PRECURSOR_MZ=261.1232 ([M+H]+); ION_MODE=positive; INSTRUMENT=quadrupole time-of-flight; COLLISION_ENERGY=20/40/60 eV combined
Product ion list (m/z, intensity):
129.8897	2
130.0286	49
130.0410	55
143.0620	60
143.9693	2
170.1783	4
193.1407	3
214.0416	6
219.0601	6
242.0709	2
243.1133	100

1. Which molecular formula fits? C14H16N2O3
2. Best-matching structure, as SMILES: COC1CC(CO)N(C(=O)c2cccc(C#N)c2)C1
